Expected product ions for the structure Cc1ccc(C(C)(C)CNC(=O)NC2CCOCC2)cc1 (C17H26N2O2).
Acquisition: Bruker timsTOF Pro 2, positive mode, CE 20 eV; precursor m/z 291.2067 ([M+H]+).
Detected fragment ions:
- LARGE [30-100%]: 102.0921 [C5H12NO+]
- MEDIUM [5-30%]: 85.0654 [C5H9O+]	291.2071 [C17H27N2O2+]	147.1176 [C11H15+]
- SMALL [0-5%]: 190.1230 [C12H16NO+]	105.0705
